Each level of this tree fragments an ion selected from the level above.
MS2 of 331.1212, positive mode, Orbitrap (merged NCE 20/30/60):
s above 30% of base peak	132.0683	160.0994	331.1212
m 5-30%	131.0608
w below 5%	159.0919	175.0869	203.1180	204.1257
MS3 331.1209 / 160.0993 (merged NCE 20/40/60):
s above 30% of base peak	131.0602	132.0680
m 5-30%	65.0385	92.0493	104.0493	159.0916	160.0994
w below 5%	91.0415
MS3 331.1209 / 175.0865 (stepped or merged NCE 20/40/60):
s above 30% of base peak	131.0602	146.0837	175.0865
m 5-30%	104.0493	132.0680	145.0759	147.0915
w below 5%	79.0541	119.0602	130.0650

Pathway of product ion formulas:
C18H20ClN2O2+, minus C8H8ClO2 gives C10H12N2+
C18H20ClN2O2+, minus C8H9ClO gives C10H11N2O+
ADDUCT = [M+H]+
FORMULA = C18H19ClN2O2
SMILES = CCOCCn1c(COc2ccc(Cl)cc2)nc2ccccc21
